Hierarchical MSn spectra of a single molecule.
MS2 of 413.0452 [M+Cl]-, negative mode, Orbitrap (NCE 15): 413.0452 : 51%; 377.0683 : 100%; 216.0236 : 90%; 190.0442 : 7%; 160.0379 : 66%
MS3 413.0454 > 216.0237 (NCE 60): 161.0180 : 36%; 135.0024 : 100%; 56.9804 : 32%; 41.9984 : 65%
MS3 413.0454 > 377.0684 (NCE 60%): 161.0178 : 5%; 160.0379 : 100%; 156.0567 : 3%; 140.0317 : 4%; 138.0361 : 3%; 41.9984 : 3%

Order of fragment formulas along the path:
C17H13ClF3N4OS- -(C7H7ClF3N)-> C10H6N3OS-
C17H13ClF3N4OS- -(ClH)-> C17H12F3N4OS-
Which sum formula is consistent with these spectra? C17H13F3N4OS
Give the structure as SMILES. O=C(NCc1nccnc1-c1ccsc1)Nc1ccc(C(F)(F)F)cc1
